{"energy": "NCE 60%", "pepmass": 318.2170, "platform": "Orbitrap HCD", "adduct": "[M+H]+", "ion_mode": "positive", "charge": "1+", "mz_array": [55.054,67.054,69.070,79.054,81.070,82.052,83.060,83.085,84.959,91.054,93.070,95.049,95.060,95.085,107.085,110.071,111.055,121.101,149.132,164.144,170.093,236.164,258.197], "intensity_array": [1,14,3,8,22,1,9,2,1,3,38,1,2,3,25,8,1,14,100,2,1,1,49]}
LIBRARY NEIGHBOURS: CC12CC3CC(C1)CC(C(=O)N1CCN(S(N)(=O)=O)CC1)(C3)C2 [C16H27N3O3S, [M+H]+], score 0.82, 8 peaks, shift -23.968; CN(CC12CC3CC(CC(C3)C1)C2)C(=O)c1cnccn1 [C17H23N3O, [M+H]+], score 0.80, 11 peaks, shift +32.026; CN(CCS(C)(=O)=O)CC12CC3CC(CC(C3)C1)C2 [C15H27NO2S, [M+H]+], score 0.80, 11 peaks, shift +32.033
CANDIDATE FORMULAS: C8H25F2N9O2 (-0.6 ppm), C18H27N3O2 (-1.9 ppm), C13H27F4N3O (+2.2 ppm), C11H24FN9O (+3.0 ppm), C11H27N9S (-4.1 ppm); 6 CHNOPSFCl formulas within 5 ppm
FORMULA: C18H27N3O2
SMILES: COC(=O)C(CC1C=NC=N1)NCC12CC3CC(CC(C3)C1)C2
NAME: M2 ion channel blocker
